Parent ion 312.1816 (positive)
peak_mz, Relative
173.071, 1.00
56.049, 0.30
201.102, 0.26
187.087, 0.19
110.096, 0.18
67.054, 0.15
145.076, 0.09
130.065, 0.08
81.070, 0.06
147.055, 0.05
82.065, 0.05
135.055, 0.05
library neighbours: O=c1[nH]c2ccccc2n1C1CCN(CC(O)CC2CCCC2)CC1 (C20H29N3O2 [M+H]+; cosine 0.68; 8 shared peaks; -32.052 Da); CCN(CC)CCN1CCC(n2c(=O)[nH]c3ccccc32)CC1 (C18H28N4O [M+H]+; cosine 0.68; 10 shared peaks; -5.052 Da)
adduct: [M+H]+
candidate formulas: C17H21N5O (-0.9 ppm), C14H30FNOS2 (-3.1 ppm), C12H21F4N5 (+3.3 ppm), C14H22FN5O2 (-4.6 ppm); 10 CHNOPSFCl formulas within 5 ppm
formula: C17H21N5O
precursor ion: C17H22N5O+
groups: tertiary amine; benzene ring; piperidine; imidazole; pyrazole
smiles: C(CN1CCC(n2c(=O)[nH]c3ccccc32)CC1)n1cccn1
instrument: Orbitrap ID-X
collision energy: NCE 60%
